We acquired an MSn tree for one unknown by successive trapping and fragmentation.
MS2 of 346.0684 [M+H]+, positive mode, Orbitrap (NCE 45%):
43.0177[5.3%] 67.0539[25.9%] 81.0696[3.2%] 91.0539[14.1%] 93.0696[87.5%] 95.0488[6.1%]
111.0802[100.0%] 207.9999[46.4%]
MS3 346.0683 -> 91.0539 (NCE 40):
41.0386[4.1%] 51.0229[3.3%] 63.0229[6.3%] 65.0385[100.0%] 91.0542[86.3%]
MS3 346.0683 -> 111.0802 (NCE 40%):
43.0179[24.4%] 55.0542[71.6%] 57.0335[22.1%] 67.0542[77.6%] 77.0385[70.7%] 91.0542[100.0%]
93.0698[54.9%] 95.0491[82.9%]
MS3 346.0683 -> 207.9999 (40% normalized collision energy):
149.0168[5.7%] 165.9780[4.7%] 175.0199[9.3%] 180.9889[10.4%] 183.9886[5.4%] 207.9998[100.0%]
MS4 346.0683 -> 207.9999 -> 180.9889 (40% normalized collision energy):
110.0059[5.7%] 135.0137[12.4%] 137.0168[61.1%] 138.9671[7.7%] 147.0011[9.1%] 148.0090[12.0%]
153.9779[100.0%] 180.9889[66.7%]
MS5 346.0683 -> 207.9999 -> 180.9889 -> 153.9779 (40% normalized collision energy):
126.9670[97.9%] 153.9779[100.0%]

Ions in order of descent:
C16H16N3O2S2+ -(C9H9N3O2S2)-> C7H7+
C16H16N3O2S2+ -(C9H5N3OS2)-> C7H11O+
C16H16N3O2S2+ -(C8H10O2)-> C8H6N3S2+ -(CHN)-> C7H5N2S2+ -(CHN)-> C6H4NS2+
Anyone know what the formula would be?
C16H15N3O2S2
Putative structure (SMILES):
O=C(Nc1nc2ccc3scnc3c2s1)C1OCC2CCCC21
